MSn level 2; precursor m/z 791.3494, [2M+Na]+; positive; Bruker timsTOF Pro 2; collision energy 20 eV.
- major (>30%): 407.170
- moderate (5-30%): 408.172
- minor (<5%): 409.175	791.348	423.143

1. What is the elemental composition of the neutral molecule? C20H24N4O4
